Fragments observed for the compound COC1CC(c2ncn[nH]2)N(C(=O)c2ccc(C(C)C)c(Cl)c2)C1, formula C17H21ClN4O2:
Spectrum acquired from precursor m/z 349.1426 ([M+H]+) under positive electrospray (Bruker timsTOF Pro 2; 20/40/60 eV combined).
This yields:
91.0549 = 35
115.0551 = 84
117.0705 = 68
125.0160 = 229
138.0239 = 39
153.0476 = 47
166.0189 = 47
167.0939 = 28
181.0423 = 999
254.0949 = 78
349.1426 = 502
CCS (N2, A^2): 185.1
